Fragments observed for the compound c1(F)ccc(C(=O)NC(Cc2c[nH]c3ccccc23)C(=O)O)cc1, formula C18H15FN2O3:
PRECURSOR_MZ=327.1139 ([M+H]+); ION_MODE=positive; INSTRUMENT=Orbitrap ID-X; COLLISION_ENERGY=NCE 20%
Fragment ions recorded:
# big peaks (30-100%)
123.0242 [C7H4FO+]	159.0918 [C10H11N2+]	281.1088 [C17H14FN2O+]
# mid-size peaks (5-30%)
130.0653 [C9H8N+]	188.0709 [C11H10NO2+]
# small peaks (0-5%)
309.1036 [C18H14FN2O2+]	327.1143 [C18H16FN2O3+]
